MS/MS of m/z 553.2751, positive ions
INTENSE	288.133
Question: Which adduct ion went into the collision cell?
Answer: [2M+Na]+
Question: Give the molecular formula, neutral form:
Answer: C13H19N3O3
Question: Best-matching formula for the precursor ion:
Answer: C26H38N6NaO6+
Question: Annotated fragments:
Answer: 288.133 C13H19N3NaO3+
Question: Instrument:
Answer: Bruker timsTOF Pro 2
Question: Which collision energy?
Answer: 40 eV
Question: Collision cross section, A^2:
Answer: 235.3
